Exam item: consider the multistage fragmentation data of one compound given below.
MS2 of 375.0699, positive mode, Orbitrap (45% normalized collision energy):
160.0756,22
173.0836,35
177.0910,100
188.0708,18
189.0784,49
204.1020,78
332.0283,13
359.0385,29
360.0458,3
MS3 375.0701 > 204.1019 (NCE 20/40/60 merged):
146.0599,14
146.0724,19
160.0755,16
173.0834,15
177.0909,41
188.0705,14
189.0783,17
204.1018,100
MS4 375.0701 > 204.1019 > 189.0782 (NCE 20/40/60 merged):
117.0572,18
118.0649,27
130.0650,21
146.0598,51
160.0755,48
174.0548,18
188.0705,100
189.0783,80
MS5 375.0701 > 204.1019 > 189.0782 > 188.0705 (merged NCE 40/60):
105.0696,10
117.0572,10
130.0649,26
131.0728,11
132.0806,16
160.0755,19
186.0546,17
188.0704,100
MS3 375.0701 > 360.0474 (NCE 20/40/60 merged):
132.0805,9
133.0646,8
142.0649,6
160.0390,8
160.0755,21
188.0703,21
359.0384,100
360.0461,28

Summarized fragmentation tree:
C18H20BrN2O2+ -(C6H6BrN)-> C12H14NO2+ -(CH3)-> C11H11NO2+ -(H)-> C11H10NO2+
C18H20BrN2O2+ -(CH3)-> C17H17BrN2O2+
Adduct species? [M+H]+. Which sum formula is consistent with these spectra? C18H19BrN2O2. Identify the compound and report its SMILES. COc1cc2c(cc1OC)C(c1ccc(Br)cc1)=NNC(C)C2.
